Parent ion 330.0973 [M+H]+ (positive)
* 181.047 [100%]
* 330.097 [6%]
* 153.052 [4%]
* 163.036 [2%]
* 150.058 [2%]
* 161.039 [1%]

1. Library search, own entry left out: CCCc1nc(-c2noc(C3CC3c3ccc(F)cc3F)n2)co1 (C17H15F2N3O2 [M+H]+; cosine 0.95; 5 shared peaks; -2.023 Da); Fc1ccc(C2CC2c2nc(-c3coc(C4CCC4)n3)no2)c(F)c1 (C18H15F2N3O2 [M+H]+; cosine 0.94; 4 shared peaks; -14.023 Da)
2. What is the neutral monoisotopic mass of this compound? 329.0897
3. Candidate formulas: C15H17F2NO3S (+0.9 ppm), C13H19F4NS2 (+1.6 ppm), C10H18ClF2N5OS (+3.5 ppm), C9H20ClN5O4S (-7.4 ppm); 65 CHNOPSFCl formulas within 10 ppm
4. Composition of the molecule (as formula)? C15H17F2NO3S
5. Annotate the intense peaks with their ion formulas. 181.047 C10H7F2O+, 153.052 C9H7F2+
6. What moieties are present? amide; sulfone; benzene ring; aryl fluoride
7. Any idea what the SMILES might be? c1ccc(C2CC2C(=O)NC2(C)CCS(=O)(=O)C2)c(F)c1F
8. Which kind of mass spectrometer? Bruker timsTOF Pro 2
9. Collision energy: 20 eV
10. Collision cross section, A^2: 173.7
